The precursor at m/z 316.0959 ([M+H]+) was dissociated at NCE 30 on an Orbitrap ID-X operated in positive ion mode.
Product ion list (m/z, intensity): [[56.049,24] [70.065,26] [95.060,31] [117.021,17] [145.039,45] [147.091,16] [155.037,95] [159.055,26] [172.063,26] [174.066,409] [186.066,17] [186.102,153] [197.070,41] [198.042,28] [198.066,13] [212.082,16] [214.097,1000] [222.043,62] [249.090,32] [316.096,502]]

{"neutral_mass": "315.0887", "formula": "C15H14ClN5O", "groups": "aniline nitrogen; pyridine; pyrazole; pyrimidine; aryl chloride", "smiles": "O=c1cc(N2CC(Cn3cc(Cl)cn3)C2)nc2ccccn12"}
